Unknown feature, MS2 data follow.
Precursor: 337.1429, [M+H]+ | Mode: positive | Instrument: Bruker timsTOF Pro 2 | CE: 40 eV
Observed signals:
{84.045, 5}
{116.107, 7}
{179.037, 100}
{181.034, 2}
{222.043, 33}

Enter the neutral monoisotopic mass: 336.1353
Composition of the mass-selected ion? C16H22ClN4O2+
Fragmentation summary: 222.043 C10H9ClN3O+, 179.037 C9H8ClN2+, 116.107 C6H14NO+, 84.045 C4H6NO+
Calculated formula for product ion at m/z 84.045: C4H6NO+
The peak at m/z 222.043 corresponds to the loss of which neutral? C6H13NO
Q: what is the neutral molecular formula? C16H21ClN4O2
Count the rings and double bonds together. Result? 8
What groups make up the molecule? urea, benzene ring, imidazole, aryl chloride
Please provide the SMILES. CC1COCCCN1C(=O)NCc1nc2cccc(Cl)c2n1C
